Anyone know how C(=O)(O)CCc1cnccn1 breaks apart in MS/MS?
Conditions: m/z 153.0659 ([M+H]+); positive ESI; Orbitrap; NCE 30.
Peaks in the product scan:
# Moderate (5–30 %)
108.0680 153.0658
# Intense (> 30 %)
107.0601 135.0551
